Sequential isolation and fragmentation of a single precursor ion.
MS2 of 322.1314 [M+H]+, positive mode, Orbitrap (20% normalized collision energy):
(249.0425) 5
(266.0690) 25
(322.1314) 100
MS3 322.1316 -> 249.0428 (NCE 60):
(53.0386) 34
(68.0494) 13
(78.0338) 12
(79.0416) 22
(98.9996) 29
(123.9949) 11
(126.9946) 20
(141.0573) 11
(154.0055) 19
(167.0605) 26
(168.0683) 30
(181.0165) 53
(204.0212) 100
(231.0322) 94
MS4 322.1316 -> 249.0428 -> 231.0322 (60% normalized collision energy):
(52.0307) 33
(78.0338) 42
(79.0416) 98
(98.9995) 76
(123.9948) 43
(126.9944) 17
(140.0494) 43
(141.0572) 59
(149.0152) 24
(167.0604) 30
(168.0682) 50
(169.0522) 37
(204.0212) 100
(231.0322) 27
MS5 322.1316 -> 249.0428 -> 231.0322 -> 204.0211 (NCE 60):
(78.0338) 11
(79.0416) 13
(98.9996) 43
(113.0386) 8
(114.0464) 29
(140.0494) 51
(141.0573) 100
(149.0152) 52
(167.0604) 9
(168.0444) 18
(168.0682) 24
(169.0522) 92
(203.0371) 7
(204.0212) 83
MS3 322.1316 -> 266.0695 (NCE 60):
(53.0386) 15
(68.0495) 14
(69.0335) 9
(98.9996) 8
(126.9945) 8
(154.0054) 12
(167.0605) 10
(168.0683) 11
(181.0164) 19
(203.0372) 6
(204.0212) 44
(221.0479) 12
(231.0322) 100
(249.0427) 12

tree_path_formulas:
C16H21ClN3O2+ -(C4H11N)-> C12H10ClN2O2+ -(H2O)-> C12H8ClN2O+ -(CHN)-> C11H7ClNO+
C16H21ClN3O2+ -(C4H8)-> C12H13ClN3O2+
{"formula": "C16H20ClN3O2", "smiles": "CC(C)(C)NC(=O)C1CCN(c2nc3ccc(Cl)cc3o2)C1", "name": "N-tert-butyl-1-(6-chloro-1,3-benzoxazol-2-yl)pyrrolidine-3-carboxamide"}
